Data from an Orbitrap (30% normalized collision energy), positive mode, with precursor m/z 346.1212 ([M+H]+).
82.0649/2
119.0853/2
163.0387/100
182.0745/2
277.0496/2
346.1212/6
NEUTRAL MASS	345.1147
CANDIDATE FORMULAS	C9H23N5O5S2 (-0.4 ppm), C17H19N3O3S (-2.3 ppm), C11H18F3N3O6 (-2.5 ppm); 38 CHNOPSFCl formulas within 5 ppm
FORMULA	C17H19N3O3S
FRAGMENTS	163.0387 C9H7O3+
GROUPS	ester; amide; methoxy; benzene ring; piperidine
SMILES	COC(=O)c1ccc(C(=O)N2CCC(c3nnc(C)s3)CC2)cc1
